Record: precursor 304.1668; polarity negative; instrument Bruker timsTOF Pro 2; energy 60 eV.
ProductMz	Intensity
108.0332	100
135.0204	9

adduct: [M-H]-
formula: C16H23N3O3
fragments: 135.0204 C6H3N2O2-; 108.0332 C5H4N2O-
groups: amide, methoxy, pyridine
smiles: COc1ccc(NC(=O)CC(C)NC(=O)C2CCCC2)cn1
